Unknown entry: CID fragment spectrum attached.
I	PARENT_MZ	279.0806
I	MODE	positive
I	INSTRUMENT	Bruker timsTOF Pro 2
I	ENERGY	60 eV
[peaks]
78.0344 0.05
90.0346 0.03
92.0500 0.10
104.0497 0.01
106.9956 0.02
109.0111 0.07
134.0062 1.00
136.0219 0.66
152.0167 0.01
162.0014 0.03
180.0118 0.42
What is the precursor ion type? [M+H]+
Identify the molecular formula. C13H14N2O3S
Elucidated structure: CC(C)NC(=O)COC(=O)c1cnc2ccsc2c1
